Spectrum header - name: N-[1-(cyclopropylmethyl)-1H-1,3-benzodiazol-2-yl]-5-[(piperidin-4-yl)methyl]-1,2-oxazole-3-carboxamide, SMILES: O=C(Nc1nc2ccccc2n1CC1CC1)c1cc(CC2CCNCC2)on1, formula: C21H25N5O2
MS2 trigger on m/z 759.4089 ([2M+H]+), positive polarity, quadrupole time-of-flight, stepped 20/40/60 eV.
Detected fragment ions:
380.209 1.00 | 214.108 0.05 | 167.120 0.04 | 160.050 0.03
